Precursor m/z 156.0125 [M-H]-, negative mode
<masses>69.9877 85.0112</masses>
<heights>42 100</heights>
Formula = C6H7NO2S
Smiles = CCc1ncsc1C(=O)O
Instrument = Orbitrap ID-X
Collision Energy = 60% (normalized)
